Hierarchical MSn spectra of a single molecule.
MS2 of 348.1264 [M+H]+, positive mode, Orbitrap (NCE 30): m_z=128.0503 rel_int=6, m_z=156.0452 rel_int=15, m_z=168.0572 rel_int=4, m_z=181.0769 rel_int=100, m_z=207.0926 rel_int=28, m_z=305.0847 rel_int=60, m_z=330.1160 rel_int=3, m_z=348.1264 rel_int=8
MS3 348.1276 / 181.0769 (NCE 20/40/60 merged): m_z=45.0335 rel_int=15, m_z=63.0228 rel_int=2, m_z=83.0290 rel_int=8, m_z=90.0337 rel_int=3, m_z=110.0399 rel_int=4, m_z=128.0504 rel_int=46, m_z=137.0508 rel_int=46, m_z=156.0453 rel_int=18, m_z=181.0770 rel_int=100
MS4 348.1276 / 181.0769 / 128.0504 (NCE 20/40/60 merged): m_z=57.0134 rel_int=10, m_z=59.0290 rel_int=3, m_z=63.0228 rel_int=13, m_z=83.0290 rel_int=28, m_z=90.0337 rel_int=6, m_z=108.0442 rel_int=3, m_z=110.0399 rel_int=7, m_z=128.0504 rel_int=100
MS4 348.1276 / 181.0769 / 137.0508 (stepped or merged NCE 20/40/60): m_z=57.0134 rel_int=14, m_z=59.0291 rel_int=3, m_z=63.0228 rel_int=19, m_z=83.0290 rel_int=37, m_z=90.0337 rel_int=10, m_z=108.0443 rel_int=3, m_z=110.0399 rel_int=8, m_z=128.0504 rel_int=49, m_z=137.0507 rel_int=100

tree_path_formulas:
C18H20ClFN3O+, minus C9H10ClN gives C9H10FN2O+, minus C2H4O gives C7H6FN2+
Q: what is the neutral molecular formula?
C18H19ClFN3O
Translate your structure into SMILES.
Cc1cc(C(=O)N2CCN(c3cc(Cl)ccc3C)CC2)ncc1F
